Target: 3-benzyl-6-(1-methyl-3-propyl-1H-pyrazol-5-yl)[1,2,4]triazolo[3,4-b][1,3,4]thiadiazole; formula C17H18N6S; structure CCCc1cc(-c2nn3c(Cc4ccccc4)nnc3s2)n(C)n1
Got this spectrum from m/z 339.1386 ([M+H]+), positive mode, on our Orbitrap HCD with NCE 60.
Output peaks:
strong (>30%): 91.0539 [C7H7+] 122.0710 135.0661
medium (5-30%): 95.0605 [C5H7N2+] 117.0569
